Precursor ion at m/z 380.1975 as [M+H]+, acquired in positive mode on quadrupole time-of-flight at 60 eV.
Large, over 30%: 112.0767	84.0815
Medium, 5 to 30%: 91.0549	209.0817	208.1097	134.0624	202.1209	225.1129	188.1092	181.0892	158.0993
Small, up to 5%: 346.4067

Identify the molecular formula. C22H25N3O3. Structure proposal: C1CCC(C(=O)Nc2cc(C(N)=O)ccc2C)CN1C(=O)Cc1ccccc1.
